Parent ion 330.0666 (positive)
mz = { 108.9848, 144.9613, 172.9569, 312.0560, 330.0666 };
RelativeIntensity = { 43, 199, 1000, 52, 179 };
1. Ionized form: [M+H]+
2. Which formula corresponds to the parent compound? C15H17Cl2NO3
3. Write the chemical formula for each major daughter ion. 312.0560 C15H16Cl2NO2+; 172.9569 C7H3Cl2O+; 144.9613 C6H3Cl2+; 108.9848 C6H2Cl+
4. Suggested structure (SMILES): O=C(O)CC1CCCN(C(=O)c2ccc(Cl)cc2Cl)CC1
5. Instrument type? Bruker timsTOF Pro 2
6. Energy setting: 20/40/60 eV combined
7. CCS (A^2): 171.3
